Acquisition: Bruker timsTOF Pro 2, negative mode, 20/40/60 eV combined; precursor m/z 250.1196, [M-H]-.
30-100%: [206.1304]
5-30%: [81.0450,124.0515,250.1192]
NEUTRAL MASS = 251.1270
FORMULA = C12H17N3O3
FRAGMENTS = 206.1304 C11H16N3O-; 124.0515 C5H6N3O-; 81.0450 C4H5N2-
NAME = 2-[1-(4-methyl-1H-pyrazole-3-carbonyl)piperidin-2-yl]acetic acid
SMILES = Cc1c[nH]nc1C(=O)N1CCCCC1CC(=O)O
